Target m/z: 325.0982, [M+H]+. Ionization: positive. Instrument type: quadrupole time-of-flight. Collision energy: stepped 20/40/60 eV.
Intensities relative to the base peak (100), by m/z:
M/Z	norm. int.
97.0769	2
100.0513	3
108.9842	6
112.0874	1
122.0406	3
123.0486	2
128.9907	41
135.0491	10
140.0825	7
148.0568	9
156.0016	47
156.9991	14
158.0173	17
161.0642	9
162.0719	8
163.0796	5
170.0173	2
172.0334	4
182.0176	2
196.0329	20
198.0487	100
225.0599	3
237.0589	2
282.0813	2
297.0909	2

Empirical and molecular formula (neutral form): C13H14ClFN6O. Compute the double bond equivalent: 9. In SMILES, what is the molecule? O=C(Cn1cnnn1)NC1CCN(c2ccc(Cl)c(F)c2)C1.
